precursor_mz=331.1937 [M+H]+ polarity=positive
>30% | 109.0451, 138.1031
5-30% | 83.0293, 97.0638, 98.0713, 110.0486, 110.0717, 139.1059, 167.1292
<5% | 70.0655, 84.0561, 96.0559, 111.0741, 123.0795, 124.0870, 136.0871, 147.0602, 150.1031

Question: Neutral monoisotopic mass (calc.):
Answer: 330.1856
Question: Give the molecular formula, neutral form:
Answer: C18H23FN4O
Question: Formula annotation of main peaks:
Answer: 167.1292 C8H15N4+; 150.1031 C8H12N3+; 138.1031 C7H12N3+; 110.0717 C5H8N3+; 109.0451 C7H6F+; 98.0713 C4H8N3+; 97.0638 C6H9O+; 96.0559 C4H6N3+
Question: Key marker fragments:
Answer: 109.0451 = fluorobenzyl
Question: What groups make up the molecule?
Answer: amide; benzene ring; piperidine; aryl fluoride
Question: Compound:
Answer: 3-(3-fluorophenyl)-2-methyl-1-[3-(4-methyl-4H-1,2,4-triazol-3-yl)piperidin-1-yl]propan-1-one
Question: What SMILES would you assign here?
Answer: CC(Cc1cccc(F)c1)C(=O)N1CCCC(c2nncn2C)C1
Question: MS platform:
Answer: Bruker timsTOF Pro 2
Question: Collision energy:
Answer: 60 eV
Question: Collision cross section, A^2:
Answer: 168.2
